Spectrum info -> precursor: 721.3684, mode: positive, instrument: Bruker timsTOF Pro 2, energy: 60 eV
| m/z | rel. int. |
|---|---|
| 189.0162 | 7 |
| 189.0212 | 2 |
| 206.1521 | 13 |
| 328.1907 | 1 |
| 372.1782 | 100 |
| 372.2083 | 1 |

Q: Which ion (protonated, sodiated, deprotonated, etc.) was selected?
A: [2M+Na]+
Q: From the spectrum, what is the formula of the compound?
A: C19H27NO5
Q: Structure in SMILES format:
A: CCOC1CC(NC(=O)c2c(C)coc2CC(=O)O)C12CCCCC2
